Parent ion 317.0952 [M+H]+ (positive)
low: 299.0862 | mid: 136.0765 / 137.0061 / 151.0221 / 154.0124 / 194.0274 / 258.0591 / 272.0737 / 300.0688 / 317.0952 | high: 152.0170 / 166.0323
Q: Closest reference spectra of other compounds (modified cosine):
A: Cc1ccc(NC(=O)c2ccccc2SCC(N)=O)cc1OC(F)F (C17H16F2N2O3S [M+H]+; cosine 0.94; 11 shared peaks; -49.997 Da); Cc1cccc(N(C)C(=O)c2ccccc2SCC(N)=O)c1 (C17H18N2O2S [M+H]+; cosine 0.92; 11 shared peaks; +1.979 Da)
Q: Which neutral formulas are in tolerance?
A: C14H18F2N2S2 (-0.1 ppm), C16H16N2O3S (-0.8 ppm), C11H19F3N2OS2 (-3.7 ppm), C16H14ClFN4 (-3.7 ppm), C9H21N2O6PS (+6.7 ppm); 65 CHNOPSFCl formulas within 10 ppm
Q: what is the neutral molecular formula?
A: C16H16N2O3S
Q: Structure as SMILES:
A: c1ccc(C(=O)Nc2ccc(OC)cc2)c(SCC(N)=O)c1
Q: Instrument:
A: Bruker timsTOF Pro 2
Q: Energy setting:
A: 20 eV
Q: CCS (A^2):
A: 174.5
